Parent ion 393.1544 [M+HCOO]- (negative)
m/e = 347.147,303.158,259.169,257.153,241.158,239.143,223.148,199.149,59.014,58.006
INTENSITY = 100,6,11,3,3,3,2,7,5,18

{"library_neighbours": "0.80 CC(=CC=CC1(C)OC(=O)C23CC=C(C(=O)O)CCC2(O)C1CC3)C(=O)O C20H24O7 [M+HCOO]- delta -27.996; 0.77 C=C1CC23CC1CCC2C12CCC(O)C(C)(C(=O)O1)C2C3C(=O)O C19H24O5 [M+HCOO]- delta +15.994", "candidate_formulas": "C17H26F2O3S (-2.5 ppm), C19H24O6 (-3.1 ppm), C13H28ClF2N2O2P (+4.9 ppm); 30 CHNOPSFCl formulas within 5 ppm", "formula": "C19H24O6", "fragments": "347.147 C19H23O6-, 303.158 C18H23O4-, 259.169 C17H23O2-, 239.143 C17H19O-, 199.149 C15H19-, 59.014 C2H3O2-, 58.006 C2H2O2-", "diagnostic_ions": "59.014 = acetate or sugar cross-ring ion", "class": "Prenol lipids / Diterpenoids", "np_class": "Terpenoids; Diterpenoids; Gibberellins", "smiles": "C=C1CC23CC1CCC2C12OC(=O)C(C)(C(O)CC1O)C2C3C(=O)O", "name": "Gibberellin A54", "main_genus": "Gibberella", "instrument": "Orbitrap ID-X", "collision_energy": "NCE 15/20/60 merged"}
